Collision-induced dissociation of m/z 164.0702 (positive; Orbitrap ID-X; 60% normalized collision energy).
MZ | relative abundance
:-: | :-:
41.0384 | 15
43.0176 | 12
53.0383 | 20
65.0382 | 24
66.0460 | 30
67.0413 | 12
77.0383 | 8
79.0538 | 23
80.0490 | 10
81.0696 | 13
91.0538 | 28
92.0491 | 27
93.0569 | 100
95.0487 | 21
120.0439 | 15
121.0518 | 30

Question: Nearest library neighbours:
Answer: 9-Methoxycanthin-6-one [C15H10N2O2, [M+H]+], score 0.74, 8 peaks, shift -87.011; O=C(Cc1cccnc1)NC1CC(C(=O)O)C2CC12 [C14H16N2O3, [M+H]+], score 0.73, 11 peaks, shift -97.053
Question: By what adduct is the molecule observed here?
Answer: [M+H-H2O]+
Question: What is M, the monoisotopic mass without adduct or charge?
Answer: 181.0739
Question: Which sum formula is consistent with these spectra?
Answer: C9H11NO3
Question: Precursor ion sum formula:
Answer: C9H10NO2+
Question: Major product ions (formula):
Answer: 121.0518 C7H7NO+; 120.0439 C7H6NO+; 93.0569 C6H7N+; 92.0491 C6H6N+; 80.0490 C5H6N+; 67.0413 C4H5N+; 41.0384 C3H5+
Question: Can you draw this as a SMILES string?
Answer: CC(C)c1ccc(C(=O)O)c(=O)[nH]1
